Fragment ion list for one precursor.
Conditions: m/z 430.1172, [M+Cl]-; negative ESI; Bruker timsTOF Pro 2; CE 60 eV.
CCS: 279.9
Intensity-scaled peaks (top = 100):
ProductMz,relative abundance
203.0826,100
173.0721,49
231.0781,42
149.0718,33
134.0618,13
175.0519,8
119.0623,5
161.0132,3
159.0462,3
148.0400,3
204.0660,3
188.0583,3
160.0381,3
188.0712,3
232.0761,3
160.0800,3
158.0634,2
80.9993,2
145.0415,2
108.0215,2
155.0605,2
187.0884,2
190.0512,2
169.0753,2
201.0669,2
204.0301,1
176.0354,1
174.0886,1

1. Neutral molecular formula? C21H21N3O5
2. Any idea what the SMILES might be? O=C(Nc1cnc2c(c1)COCC2)C1CC(=O)N(c2ccc3c(c2)OCCO3)C1
